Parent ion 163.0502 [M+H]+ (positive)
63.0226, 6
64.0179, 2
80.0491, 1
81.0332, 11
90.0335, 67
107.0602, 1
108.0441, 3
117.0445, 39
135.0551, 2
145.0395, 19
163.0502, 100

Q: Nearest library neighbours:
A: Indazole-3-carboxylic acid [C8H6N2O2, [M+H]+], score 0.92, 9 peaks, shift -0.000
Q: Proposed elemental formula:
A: C8H6N2O2
Q: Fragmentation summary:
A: 145.0395 C8H5N2O+, 117.0445 C7H5N2+
Q: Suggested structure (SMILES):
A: c12[nH]ncc1cccc2C(=O)O
Q: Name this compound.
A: 1H-Indazole-7-carboxylic acid
Q: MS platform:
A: Orbitrap ID-X
Q: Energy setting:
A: stepped or merged NCE 20/45/60
